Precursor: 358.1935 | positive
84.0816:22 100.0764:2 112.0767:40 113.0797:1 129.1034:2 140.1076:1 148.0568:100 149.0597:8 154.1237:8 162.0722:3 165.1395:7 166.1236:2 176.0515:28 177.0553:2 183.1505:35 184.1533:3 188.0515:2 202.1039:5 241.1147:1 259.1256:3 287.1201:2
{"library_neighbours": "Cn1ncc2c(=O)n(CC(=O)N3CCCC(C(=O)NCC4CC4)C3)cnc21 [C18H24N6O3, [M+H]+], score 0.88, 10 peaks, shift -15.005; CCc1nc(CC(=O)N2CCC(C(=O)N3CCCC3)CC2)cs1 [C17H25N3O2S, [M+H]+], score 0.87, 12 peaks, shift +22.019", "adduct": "[M+H]+", "neutral_mass": "357.1853", "formula": "C20H24FN3O2", "precursor_ion": "C20H25FN3O2+", "diagnostic_ions": "84.0816 = tetrahydropyridinium (piperidine type)", "groups": "amide, benzene ring, indole, piperidine, aryl fluoride", "smiles": "O=C(NCC1CC1)C1CCCN(C(=O)Cc2c[nH]c3ccc(F)cc23)C1", "instrument": "Bruker timsTOF Pro 2", "collision_energy": "40 eV", "ccs": "181.3"}
